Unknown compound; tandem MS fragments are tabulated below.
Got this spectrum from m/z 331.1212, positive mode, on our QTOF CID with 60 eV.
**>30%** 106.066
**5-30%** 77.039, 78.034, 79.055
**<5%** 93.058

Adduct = [M+H]+
Formula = C18H19ClN2O2
Smiles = O=C(CCc1ccncc1)N1CCC(O)C1c1ccc(Cl)cc1
